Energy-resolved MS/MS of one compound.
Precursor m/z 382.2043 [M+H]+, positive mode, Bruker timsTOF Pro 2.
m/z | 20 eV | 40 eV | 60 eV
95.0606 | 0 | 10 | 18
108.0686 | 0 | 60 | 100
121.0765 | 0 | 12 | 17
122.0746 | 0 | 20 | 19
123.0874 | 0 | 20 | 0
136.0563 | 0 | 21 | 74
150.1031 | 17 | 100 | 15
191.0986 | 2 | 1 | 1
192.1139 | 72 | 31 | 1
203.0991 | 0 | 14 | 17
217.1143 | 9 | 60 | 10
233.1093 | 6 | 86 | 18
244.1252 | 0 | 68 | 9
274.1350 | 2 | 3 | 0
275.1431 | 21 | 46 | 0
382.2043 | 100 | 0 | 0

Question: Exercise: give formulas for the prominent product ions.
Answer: 244.1252 C14H15FN3+; 233.1093 C13H14FN2O+; 217.1143 C13H14FN2+; 203.0991 C12H12FN2+; 192.1139 C10H14N3O+; 150.1031 C8H12N3+; 121.0765 C7H9N2+; 95.0606 C5H7N2+
Question: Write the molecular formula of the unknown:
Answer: C21H24FN5O
Question: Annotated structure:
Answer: Cc1cc(CN2CCOCC2c2c(C)nn(-c3ccccc3F)c2C)ncn1
Question: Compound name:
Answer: 3-[1-(2-fluorophenyl)-3,5-dimethyl-1H-pyrazol-4-yl]-4-[(6-methylpyrimidin-4-yl)methyl]morpholine
